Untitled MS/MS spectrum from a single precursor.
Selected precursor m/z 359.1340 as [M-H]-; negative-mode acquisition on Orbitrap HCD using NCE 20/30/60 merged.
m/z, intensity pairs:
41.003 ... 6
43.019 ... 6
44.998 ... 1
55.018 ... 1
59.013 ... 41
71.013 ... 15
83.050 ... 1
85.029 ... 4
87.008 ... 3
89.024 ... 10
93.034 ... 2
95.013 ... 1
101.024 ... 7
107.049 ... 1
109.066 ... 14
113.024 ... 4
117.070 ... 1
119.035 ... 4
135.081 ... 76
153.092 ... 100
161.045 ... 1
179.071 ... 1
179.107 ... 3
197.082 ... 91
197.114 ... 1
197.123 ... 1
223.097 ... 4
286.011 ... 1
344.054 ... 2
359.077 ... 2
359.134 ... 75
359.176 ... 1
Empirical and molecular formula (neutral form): C16H24O9. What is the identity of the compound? 8-Epideoxyloganic acid. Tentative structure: CC1CCC2C(C(=O)O)=COC(OC3OC(CO)C(O)C(O)C3O)C12.
